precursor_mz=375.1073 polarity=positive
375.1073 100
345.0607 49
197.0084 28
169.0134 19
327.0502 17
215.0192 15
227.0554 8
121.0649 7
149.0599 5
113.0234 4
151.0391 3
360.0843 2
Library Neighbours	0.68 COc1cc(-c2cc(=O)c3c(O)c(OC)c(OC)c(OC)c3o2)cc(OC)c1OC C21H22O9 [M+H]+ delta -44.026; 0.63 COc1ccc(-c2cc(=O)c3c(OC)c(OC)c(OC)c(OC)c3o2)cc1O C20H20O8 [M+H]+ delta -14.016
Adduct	[M+H]+
Candidate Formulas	C19H18O8 (-0.4 ppm), C14H22Cl2F6 (-0.7 ppm), C22H21Cl2F (-1.1 ppm), C12H15FN6O7 (+3.7 ppm); 75 CHNOPSFCl formulas within 5 ppm
Formula	C19H18O8
Np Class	Shikimates and Phenylpropanoids / Flavonoids / Flavones
Smiles	COc1c(OC)c(O)c2c(=O)cc(-c3c(O)cccc3OC)oc2c1OC
Name	Skullcapflavone II
Main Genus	Scutellaria
Instrument	Orbitrap ID-X
Collision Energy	merged NCE 20/45/60
